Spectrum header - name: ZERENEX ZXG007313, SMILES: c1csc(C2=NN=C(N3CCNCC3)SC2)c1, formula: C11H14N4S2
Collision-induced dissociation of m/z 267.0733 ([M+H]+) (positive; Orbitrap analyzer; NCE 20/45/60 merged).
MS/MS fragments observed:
Tall (>30%):
267.0734 [C11H15N4S2+]
Medium (5-30%):
70.0648 [C4H8N+]	110.0056 [C5H4NS+]	129.0478 [C5H9N2S+]	224.0308 [C9H10N3S2+]
Short (<5%):
109.0104 [C6H5S+]	115.0321 [C4H7N2S+]	192.0588 [C9H10N3S+]
